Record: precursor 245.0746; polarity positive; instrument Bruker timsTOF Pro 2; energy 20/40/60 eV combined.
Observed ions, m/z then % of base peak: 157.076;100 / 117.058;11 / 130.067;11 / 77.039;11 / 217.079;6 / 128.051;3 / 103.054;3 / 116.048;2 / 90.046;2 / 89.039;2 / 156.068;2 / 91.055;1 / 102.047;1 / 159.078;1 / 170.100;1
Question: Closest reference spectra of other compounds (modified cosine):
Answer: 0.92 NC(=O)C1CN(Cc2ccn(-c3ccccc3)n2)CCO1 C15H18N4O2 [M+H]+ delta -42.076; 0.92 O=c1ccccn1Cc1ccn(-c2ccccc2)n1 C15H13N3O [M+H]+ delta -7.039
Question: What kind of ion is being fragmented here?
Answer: [M+H-NH3]+
Question: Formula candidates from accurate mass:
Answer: C13H15N3OS (+1.1 ppm), C10H13F2N3O3 (+5.3 ppm), C18H12FN (-5.8 ppm); 23 CHNOPSFCl formulas within 10 ppm
Question: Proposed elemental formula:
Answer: C13H15N3OS
Question: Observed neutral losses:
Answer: CO (carbon monoxide) to 217.079
Question: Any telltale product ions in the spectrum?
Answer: 77.039 = phenyl
Question: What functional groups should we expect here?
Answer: amide, thioether, benzene ring, pyrazole
Question: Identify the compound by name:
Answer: 2-{[(1-phenyl-1H-pyrazol-3-yl)methyl]sulfanyl}propanamide
Question: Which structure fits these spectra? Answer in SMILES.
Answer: CC(SCc1ccn(-c2ccccc2)n1)C(N)=O
